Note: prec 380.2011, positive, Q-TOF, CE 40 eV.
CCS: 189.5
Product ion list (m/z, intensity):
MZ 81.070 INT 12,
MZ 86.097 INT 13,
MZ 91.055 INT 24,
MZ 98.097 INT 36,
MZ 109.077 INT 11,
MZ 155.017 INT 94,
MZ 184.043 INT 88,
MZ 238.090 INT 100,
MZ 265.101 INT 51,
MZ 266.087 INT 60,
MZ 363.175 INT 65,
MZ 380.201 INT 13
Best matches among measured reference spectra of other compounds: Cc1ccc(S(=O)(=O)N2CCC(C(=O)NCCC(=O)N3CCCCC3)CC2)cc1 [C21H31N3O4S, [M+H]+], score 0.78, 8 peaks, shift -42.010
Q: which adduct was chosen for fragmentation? [M+H]+
Monoisotopic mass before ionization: 379.1930
What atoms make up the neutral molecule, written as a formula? C19H29N3O3S
Note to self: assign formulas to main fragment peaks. 363.175 C19H27N2O3S+; 266.087 C13H16NO3S+; 265.101 C13H17N2O2S+; 238.090 C12H16NO2S+; 184.043 C8H10NO2S+; 155.017 C7H7O2S+; 98.097 C6H12N+; 91.055 C7H7+
RDBE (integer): 7
Q: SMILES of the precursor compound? Cc1ccc(S(=O)(=O)N2CCC(C(=O)NC3CCNC3(C)C)CC2)cc1
